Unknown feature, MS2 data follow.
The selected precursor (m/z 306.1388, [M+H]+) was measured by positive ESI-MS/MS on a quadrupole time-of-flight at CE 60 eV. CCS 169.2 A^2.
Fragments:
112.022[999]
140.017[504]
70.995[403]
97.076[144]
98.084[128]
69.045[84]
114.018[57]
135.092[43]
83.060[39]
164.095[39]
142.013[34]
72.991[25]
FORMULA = C14H19N5OS
SMILES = Cc1nc(C)c(C(=O)N2CCN(C)C(c3ncc[nH]3)C2)s1
